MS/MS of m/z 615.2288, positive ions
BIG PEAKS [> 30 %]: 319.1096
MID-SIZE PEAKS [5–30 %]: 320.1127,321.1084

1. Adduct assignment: [2M+Na]+
2. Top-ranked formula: C14H20N2O3S
3. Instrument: Bruker timsTOF Pro 2
4. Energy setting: stepped 20/40/60 eV
5. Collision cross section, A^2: 238.1
